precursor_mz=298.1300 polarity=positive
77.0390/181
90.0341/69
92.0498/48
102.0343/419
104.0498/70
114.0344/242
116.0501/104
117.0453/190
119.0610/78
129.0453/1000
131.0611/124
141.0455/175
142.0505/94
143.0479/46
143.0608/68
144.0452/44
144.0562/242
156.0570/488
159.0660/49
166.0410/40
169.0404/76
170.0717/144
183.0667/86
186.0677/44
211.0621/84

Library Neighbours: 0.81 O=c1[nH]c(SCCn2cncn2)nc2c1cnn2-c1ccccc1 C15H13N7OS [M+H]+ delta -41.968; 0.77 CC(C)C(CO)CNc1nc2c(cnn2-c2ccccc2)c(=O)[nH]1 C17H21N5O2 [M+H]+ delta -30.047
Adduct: [M+H]+
Formula: C15H15N5O2
Fragments: 211.0621 C11H7N4O+; 183.0667 C10H7N4+; 77.0390 C6H5+
Groups: alcohol; benzene ring; pyrazole; pyrimidine
Smiles: O=c1[nH]c(NC2(CO)CC2)nc2c1cnn2-c1ccccc1
Instrument: Bruker timsTOF Pro 2
Collision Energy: 60 eV
Ccs: 164.8
